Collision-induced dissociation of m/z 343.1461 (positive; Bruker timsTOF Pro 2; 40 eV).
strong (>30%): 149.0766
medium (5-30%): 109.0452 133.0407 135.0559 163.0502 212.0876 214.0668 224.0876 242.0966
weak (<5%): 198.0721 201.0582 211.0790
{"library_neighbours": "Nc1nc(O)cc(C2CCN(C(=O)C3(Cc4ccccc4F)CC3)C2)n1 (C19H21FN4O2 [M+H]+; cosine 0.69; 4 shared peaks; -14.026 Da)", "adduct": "[M+H]+", "formula": "C19H19FN2O3", "smiles": "COC(=O)c1cc(C(=O)N(C)C(c2ccc(F)cc2)C2CC2)ccn1", "name": "methyl 4-{[cyclopropyl(4-fluorophenyl)methyl](methyl)carbamoyl}pyridine-2-carboxylate"}
